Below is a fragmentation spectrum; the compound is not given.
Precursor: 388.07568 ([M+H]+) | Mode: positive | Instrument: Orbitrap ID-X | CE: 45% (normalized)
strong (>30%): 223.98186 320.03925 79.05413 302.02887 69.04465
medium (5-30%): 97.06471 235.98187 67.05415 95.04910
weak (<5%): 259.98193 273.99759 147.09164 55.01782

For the [M+H]+ case the neutral comes to 388.07568 - 1.0073 = 387.0684 Da.
The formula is C17H18BrN5O (-2.8 ppm, RDBE 11).
Interpreting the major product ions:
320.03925 C14H15BrN3O+, loss of C3H4N2
302.02887 C14H13BrN3+, loss of C3H6N2O
223.98186 C8H7BrN3+, loss of C9H12N2O
79.05413 C6H7+, loss of C11H12BrN5O
69.04465 C3H5N2+, loss of C14H14BrN3O
Annotated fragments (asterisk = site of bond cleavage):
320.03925 *CC1CC(O)C(Nc2nccc3c(Br)cncc23)C1
302.02887 *CC1CC(*)C(Nc2nccc3c(Br)cncc23)C1
223.98186 *Nc1nccc2c(Br)cncc12
69.04465 *n1ccnc1
Result: rac-(1R,2R)-2-[(5-bromo-2,7-naphthyridin-1-yl)amino]-4-[(1H-imidazol-1-yl)methyl]cyclopentan-1-ol | C17H18BrN5O | c1(NC2CC(Cn3ccnc3)CC2O)nccc2c(Br)cncc12
